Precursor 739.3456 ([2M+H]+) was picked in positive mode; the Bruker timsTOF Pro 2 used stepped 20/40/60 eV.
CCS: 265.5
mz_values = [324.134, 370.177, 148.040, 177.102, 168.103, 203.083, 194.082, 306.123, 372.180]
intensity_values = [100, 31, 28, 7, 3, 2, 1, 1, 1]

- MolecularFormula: C20H23N3O4
- Identify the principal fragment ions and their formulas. 370.177 C20H24N3O4+, 324.134 C18H18N3O3+, 148.040 C8H6NO2+
- Report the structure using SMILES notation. CCOC(=O)c1c(C)[nH]c(C(=O)Nc2cccc(N3CCCC3=O)c2)c1C
